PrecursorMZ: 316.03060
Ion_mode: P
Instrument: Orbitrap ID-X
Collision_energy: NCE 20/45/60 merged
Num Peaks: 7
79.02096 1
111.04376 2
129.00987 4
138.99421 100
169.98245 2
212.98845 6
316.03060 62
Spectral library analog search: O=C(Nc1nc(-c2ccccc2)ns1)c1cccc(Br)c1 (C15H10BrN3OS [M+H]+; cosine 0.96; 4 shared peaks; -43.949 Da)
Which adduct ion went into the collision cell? [M+H]+
Neutral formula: C15H10ClN3OS
Main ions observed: 138.99421 C7H4ClO+
Enter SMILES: O=C(Nc1nc(-c2ccccc2)ns1)c1ccccc1Cl
